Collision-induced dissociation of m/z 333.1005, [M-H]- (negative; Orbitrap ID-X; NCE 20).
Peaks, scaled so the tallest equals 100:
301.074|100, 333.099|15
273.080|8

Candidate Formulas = C9H23ClN4O5S (0.0 ppm), C15H23FO3S2 (+1.5 ppm), C17H19ClN2O3 (-1.9 ppm), C18H14N4O3 (+3.6 ppm), C16H16F2N4S (+4.2 ppm); 41 CHNOPSFCl formulas within 5 ppm
Formula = C17H19ClN2O3
Fragments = 301.074 C16H14ClN2O2-, 273.080 C15H14ClN2O-
Neutral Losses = CH4O (methanol) to 301.074
Smiles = COC(=O)c1c(NC2CCCCC2)c2cccc(Cl)c2[nH]c1=O
Name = METHYL 8-CHLORO-4-(CYCLOHEXYLAMINO)-2-OXO-1,2-DIHYDROQUINOLINE-3-CARBOXYLATE
